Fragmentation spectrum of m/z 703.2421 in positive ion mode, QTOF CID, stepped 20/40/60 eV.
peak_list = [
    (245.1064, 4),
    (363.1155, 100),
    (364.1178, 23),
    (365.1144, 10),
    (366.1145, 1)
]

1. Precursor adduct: [2M+Na]+
2. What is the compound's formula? C16H21FN2O3S
